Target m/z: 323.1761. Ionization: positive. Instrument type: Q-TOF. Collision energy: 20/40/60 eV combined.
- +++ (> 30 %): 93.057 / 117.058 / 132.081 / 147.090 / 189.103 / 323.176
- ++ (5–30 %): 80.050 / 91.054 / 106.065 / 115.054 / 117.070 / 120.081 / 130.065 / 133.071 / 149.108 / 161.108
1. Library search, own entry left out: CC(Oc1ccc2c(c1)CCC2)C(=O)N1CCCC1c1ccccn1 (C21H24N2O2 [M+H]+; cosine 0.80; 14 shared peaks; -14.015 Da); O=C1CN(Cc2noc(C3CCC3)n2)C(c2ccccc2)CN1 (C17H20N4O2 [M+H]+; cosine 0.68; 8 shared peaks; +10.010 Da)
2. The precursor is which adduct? [M+H]+
3. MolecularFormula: C20H22N2O2
4. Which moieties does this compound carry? amide; benzene ring; pyridine; pyrrolidine
5. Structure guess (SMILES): O=C(COc1ccc2c(c1)CCC2)N1CCCC1c1ccccn1
